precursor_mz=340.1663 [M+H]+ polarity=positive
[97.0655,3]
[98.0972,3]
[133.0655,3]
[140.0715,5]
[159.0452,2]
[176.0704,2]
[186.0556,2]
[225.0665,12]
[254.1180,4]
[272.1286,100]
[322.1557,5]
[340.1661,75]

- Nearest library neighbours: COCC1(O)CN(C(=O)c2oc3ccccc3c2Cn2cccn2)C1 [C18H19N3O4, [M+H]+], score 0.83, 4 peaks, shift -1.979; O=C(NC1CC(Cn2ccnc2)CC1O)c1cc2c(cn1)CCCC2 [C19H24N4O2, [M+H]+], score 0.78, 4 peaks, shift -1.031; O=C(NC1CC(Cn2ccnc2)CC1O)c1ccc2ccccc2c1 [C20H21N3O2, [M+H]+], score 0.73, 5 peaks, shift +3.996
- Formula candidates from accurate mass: C19H21N3O3 (+2.2 ppm), C10H26N7O2PS (-4.7 ppm), C19H21F4N (-5.9 ppm), C15H27ClFNO4 (-6.6 ppm); 44 CHNOPSFCl formulas within 10 ppm
- Neutral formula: C19H21N3O3
- Identify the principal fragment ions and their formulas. 322.1557 C19H20N3O2+; 272.1286 C16H18NO3+; 254.1180 C16H16NO2+; 225.0665 C13H9N2O2+; 140.0715 C7H10NO2+
- Index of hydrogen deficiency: 11
- Putative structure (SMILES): C(c1c(C(=O)NCC2CCCC2O)oc2ccccc12)n1cccn1
- What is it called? N-{[(1S,2R)-2-hydroxycyclopentyl]methyl}-3-[(1H-pyrazol-1-yl)methyl]-1-benzofuran-2-carboxamide
- Which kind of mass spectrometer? Bruker timsTOF Pro 2
- Which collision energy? 20 eV
- CCS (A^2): 182.9
